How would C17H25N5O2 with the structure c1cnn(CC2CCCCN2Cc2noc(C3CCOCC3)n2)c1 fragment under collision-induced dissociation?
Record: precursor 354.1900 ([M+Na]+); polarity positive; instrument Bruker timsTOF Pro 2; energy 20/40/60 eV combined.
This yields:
m/z,Relative intensity,label
82.0635,5,C3H9NNa+
82.0664,15,C5H8N+
110.0964,100,C7H12N+
157.0654,4,
176.0547,2,
176.1214,2,
178.1342,62,C10H16N3+
354.1903,86,C17H25N5NaO2+
CCS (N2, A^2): 175.6
